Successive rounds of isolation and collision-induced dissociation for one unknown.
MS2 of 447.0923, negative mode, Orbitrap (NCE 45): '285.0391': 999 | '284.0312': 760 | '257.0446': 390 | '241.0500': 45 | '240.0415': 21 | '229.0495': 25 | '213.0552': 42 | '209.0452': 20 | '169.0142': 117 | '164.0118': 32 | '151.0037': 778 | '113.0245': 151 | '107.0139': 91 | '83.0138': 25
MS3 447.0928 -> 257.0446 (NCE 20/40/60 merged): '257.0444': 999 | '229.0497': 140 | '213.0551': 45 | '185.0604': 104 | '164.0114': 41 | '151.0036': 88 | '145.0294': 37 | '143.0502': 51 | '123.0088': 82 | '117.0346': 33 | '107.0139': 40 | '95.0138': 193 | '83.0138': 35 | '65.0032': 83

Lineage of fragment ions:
C21H19O11- -(C7H10O6)-> C14H9O5-
adduct	[M-H]-
formula	C21H20O11
np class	Shikimates and Phenylpropanoids; Flavonoids; Flavonols
smiles	O=c1c(OC2OC(CO)C(O)C(O)C2O)c(-c2ccc(O)cc2)oc2cc(O)cc(O)c12
